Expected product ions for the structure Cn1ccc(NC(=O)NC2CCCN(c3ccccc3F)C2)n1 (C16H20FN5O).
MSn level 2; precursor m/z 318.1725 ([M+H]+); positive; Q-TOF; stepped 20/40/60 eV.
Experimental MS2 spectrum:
95.030 39
96.056 85
98.072 31
109.045 22
122.040 174
124.051 999
136.056 80
148.056 23
150.072 95
176.088 28
178.103 923
195.130 330
221.109 31
318.173 260
CCS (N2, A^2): 173.5
